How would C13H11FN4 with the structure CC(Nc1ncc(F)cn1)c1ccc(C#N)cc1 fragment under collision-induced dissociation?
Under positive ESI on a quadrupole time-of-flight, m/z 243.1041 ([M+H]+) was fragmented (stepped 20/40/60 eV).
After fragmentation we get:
# m/z,Int.
77.0140,0.02
77.0390,0.13
87.0358,0.13
97.0198,0.12
103.0543,0.28
104.0523,0.05
114.0465,1.00
130.0654,0.48
243.1046,0.07
CCS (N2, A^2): 156.7
